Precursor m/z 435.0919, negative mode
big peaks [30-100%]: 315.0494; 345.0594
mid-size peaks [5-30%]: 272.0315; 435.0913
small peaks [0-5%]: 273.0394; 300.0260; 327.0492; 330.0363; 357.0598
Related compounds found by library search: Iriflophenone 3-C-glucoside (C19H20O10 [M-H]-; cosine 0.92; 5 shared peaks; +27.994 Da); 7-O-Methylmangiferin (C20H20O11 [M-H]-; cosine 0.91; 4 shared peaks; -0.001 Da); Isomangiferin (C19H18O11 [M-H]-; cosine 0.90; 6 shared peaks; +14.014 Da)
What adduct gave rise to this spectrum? [M-H]-
Candidate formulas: C21H21FO7S (-0.1 ppm), C14H18F6N4O3S (-2.8 ppm), C20H20O11 (-3.2 ppm); 152 CHNOPSFCl formulas within 5 ppm
Formula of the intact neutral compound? C20H20O11
Identify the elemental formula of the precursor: C20H19O11-
Assigned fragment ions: 345.0594 C17H13O8-; 330.0363 C16H10O8-; 315.0494 C16H11O7-; 300.0260 C15H8O7-; 272.0315 C14H8O6-
Q: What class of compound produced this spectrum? Benzopyrans / 1-benzopyrans
Compound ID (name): Irisxanthone
Annotation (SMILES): COc1c(O)ccc2c(=O)c3c(O)c(C4OC(CO)C(O)C(O)C4O)c(O)cc3oc12
Instrument: Orbitrap ID-X
Collision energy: 30% (normalized)
